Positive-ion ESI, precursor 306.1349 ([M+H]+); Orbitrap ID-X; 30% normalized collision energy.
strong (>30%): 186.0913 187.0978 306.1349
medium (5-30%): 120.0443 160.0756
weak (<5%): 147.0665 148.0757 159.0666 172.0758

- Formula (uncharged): C17H15N5O
- 2D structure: N#Cc1nccnc1N1CCCC(c2nc3ccccc3o2)C1
